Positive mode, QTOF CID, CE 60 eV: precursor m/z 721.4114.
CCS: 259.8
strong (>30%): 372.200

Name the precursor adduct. [2M+Na]+. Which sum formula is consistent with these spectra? C17H27N5O3. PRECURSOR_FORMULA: C34H54N10NaO6+.
